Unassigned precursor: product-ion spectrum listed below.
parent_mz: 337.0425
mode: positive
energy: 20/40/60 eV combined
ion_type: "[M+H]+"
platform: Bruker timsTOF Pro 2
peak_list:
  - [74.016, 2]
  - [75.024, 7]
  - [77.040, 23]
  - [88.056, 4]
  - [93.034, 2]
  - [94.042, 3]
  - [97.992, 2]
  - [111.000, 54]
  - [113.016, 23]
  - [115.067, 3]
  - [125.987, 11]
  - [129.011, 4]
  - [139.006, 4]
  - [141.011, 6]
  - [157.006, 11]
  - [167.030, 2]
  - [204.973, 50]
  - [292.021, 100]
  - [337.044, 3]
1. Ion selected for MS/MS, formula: C12H15ClFN2O4S+
2. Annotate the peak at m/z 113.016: C6H6Cl+
3. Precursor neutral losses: CH3NO (formamide (or NH3 + CO)) to 292.021
4. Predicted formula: C12H14ClFN2O4S
5. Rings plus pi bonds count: 6
6. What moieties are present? amide, methoxy, sulfonamide, benzene ring, pyrrolidine, aryl chloride
7. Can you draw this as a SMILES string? O=S(=O)(c1cc(Cl)ccc1OC)N1CC(F)CC1C(N)=O
